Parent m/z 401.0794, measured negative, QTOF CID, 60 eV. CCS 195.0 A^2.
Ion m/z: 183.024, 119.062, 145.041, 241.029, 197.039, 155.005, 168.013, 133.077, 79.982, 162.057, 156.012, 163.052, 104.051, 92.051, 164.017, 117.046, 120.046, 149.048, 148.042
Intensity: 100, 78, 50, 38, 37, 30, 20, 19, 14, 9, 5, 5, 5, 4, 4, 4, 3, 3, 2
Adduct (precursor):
[M-H]-
Precursor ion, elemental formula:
C17H16F3N2O4S-
For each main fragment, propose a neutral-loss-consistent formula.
197.039 C8H9N2O2S-; 156.012 C6H6NO2S-; 79.982 H2NO2S-
Lost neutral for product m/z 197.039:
C9H7F3O2
Composition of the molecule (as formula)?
C17H17F3N2O4S
What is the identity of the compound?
methyl 2-[methyl({[2-(trifluoromethyl)phenyl]methyl})amino]-5-sulfamoylbenzoate
Predicted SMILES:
COC(=O)c1cc(S(N)(=O)=O)ccc1N(C)Cc1ccccc1C(F)(F)F
